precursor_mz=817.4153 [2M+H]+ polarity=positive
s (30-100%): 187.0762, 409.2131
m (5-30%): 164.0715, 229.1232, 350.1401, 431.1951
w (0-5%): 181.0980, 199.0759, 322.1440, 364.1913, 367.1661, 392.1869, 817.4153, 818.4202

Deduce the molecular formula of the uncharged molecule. C24H28N2O4. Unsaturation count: 12. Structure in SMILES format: CC(C)c1ccc2c(c1)C1(CCO2)CC1C(=O)NCc1cccc(OCC(N)=O)c1. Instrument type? Bruker timsTOF Pro 2. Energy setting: stepped 20/40/60 eV. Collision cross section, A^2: 278.1.
